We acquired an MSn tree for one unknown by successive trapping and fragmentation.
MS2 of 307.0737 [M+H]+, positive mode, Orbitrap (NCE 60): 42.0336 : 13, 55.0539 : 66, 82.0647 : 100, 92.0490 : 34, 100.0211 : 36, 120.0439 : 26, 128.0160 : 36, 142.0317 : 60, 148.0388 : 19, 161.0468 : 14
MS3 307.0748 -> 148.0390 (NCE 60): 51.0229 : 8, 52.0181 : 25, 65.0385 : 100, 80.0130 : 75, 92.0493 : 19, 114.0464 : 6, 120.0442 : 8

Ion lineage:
C14H15N2O4S+ -(C6H9NO2S)-> C8H6NO2+
Q: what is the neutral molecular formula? C14H14N2O4S. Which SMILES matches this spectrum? c1(SCC(=O)Nc2ccc3c(c2)OCO3)nc(C)c(C)o1.
